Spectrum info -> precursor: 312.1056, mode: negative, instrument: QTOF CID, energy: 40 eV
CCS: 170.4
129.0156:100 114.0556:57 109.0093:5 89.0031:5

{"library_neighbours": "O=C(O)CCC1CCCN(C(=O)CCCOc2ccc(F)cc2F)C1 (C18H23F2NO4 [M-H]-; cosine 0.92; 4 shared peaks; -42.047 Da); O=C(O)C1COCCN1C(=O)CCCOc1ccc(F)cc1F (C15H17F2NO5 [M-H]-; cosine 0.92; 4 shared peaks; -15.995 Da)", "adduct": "[M-H]-", "formula": "C15H17F2NO4", "fragments": "129.0156 C6H3F2O-; 114.0556 C5H8NO2-; 109.0093 C6H2FO-; 89.0031 C6HO-", "rdbe": "7", "smiles": "C(CCOc1ccc(F)cc1F)C(=O)N1CCCC1C(=O)O"}
